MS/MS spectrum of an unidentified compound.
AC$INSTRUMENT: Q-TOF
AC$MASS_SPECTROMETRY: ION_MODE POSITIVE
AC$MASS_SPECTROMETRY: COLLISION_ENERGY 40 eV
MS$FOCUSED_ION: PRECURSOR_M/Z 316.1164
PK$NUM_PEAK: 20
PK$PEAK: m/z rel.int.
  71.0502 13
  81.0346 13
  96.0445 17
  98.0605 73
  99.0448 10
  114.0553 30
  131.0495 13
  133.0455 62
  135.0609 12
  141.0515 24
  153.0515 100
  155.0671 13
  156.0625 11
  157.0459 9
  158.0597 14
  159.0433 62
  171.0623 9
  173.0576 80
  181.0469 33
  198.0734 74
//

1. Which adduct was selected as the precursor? [M+H]+
2. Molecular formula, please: C15H16F3NO3
3. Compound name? (1s,3s)-3-{3-[3-(trifluoromethyl)phenyl]propanamido}cyclobutane-1-carboxylic acid
4. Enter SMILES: O=C(CCc1cccc(C(F)(F)F)c1)NC1CC(C(=O)O)C1
